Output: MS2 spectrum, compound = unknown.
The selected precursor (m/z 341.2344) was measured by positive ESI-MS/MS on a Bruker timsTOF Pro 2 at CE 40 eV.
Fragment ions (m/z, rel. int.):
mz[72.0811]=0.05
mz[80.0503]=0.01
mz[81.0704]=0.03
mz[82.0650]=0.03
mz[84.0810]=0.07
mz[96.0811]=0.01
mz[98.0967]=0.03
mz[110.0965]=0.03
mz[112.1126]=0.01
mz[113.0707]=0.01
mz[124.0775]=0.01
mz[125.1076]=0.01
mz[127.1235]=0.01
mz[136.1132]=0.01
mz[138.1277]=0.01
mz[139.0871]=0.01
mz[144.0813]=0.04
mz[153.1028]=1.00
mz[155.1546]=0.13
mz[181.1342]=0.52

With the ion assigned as [M+H]+, the free molecule has mass 341.2344 - 1.0073 = 340.2271.
Within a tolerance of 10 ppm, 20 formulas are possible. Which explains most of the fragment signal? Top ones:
C17H29FN4O2 -1.0 ppm, 94%
C20H28N4O +2.4 ppm, 95%
C18H33N2O2P -2.5 ppm, 95%
Tie-break: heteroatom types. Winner C20H28N4O (+2.4 ppm, RDBE 9); runner-up C18H33N2O2P needs more element kinds.
Consistent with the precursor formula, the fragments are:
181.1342 C10H17N2O+, loss of C10H12N2
155.1546 C9H19N2+, loss of C11H10N2O
153.1028 C8H13N2O+, loss of C12H16N2
144.0813 C10H10N+, loss of C10H19N3O
98.0967 C6H12N+, loss of C14H17N3O
84.0810 C5H10N+, loss of C15H19N3O
82.0650 C5H8N+, loss of C15H21N3O
81.0704 C6H9+, loss of C14H20N4O
72.0811 C4H10N+, loss of C16H19N3O
Record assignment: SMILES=CCN1CCC2CCC(C1)N2C(=O)NCCc1ccc2[nH]ccc2c1; formula=C20H28N4O
Spatial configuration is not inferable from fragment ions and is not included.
